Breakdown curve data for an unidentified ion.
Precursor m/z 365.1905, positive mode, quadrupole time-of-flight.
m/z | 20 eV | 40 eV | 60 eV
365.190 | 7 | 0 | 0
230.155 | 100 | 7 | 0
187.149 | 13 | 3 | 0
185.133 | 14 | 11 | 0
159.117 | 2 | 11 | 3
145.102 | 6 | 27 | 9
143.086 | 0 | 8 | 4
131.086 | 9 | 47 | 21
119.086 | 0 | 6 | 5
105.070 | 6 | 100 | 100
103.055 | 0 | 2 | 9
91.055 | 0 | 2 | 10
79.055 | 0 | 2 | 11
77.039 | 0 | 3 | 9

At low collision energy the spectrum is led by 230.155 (C15H20NO+); at high energy, 105.070 (C8H9+) takes over.
Q: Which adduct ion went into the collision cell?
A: [M+H]+
Q: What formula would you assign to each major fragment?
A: 230.155 C15H20NO+; 187.149 C14H19+; 185.133 C14H17+; 159.117 C12H15+; 145.102 C11H13+; 131.086 C10H11+; 105.070 C8H9+; 79.055 C6H7+
Q: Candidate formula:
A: C19H28N2O3S
Q: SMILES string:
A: Cc1ccc(CCC2CCN(C(=O)NC3CCS(=O)(=O)C3)CC2)cc1
